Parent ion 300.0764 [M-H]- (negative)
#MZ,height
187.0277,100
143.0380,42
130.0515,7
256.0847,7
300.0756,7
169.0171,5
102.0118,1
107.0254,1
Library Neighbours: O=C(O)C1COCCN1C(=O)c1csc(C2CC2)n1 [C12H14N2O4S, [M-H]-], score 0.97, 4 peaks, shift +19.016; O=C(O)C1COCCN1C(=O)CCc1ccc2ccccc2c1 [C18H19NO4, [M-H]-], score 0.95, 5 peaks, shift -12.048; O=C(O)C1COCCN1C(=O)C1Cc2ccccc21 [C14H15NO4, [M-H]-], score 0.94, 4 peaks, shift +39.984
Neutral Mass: 301.0829
Formula: C12H16ClN3O4
Fragments: 256.0847 C11H15ClN3O2-, 143.0380 C6H8ClN2-, 130.0515 C5H8NO3-
Neutral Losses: CO2 (carbon dioxide) to 256.0847
Smiles: Cc1nn(CC(=O)N2CCOCC2C(=O)O)c(C)c1Cl
Instrument: Bruker timsTOF Pro 2
Collision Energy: stepped 20/40/60 eV
Ccs: 170.1
